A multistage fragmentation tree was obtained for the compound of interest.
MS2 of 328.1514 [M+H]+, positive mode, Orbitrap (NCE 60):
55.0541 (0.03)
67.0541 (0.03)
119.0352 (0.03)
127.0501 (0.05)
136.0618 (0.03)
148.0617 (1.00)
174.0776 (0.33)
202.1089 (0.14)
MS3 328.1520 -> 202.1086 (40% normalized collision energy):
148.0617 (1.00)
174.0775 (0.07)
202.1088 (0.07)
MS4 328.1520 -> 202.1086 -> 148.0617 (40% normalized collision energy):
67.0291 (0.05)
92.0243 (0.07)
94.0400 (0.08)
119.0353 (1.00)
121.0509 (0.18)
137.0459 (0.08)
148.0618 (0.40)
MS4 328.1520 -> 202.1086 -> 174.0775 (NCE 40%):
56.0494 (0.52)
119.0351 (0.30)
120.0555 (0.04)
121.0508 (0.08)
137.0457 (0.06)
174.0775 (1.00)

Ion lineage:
C15H18N7O2+ -(C5H6N2O2)-> C10H12N5+ -(C4H6)-> C6H6N5+
C15H18N7O2+ -(C5H6N2O2)-> C10H12N5+ -(C2H4)-> C8H8N5+
Proposed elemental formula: C15H17N7O2. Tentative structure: COc1cnc(OC2CCN(c3ncnc4nc[nH]c34)CC2)nc1.
